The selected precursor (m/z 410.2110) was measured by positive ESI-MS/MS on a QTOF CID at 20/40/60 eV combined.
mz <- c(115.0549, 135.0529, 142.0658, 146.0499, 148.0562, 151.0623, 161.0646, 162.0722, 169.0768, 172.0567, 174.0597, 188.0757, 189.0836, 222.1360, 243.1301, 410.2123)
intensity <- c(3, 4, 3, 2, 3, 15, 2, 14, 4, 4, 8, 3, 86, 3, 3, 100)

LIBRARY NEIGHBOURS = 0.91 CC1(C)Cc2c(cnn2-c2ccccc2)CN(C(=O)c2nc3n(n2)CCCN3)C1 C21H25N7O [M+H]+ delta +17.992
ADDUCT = [M+H]+
FORMULA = C21H24FN7O
FRAGMENTS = 189.0836 C11H10FN2+, 174.0597 C10H7FN2+, 151.0623 C6H7N4O+
RDBE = 13
SMILES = CC1(C)Cc2c(cnn2-c2ccccc2F)CN(C(=O)c2nc3n(n2)CCCN3)C1
